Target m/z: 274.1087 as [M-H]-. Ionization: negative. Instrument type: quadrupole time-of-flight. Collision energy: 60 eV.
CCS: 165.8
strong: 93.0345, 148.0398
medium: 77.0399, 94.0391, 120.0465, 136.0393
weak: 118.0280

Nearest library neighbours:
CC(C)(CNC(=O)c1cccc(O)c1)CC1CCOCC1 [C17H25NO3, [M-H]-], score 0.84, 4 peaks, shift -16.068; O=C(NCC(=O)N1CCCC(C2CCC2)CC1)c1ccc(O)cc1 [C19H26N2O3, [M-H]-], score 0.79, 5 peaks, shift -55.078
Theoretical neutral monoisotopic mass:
275.1158
Elemental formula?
C15H17NO4
Identify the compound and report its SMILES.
O=C(O)COc1cccc(C(=O)NCC2CC=CC2)c1
What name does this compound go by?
2-(3-{[(cyclopent-3-en-1-yl)methyl]carbamoyl}phenoxy)acetic acid
